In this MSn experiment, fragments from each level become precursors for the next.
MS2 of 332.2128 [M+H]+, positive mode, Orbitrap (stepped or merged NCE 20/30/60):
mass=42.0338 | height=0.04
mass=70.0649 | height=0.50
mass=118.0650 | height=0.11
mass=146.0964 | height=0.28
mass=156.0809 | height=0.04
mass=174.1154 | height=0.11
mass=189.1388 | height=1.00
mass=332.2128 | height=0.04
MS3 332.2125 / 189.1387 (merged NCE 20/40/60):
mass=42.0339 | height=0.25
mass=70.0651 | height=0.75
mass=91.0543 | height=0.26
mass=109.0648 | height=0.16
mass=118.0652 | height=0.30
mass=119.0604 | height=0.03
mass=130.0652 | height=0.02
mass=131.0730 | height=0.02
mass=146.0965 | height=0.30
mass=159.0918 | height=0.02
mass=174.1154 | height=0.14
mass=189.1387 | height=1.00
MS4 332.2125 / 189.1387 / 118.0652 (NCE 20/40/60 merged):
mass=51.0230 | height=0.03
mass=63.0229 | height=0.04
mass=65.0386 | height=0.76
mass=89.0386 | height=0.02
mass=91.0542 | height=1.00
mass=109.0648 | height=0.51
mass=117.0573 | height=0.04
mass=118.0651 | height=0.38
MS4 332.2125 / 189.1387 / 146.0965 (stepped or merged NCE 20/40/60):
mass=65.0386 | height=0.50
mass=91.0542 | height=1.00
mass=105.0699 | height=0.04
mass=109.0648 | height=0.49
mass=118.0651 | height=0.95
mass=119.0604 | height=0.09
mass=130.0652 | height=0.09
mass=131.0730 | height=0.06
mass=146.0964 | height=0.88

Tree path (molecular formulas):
C22H26N3+, minus C10H9N gives C12H17N2+, minus C4H9N gives C8H8N+
C22H26N3+, minus C10H9N gives C12H17N2+, minus C2H5N gives C10H12N+
Which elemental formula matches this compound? C22H25N3. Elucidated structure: Cc1cccc(N2CCN(CCc3ccc4ccccc4n3)CC2)c1. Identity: Centhaquine.
